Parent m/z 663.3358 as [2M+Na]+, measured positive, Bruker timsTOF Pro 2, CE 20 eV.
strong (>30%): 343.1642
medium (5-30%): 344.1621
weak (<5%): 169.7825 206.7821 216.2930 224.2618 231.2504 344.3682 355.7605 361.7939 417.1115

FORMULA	C17H24N2O4
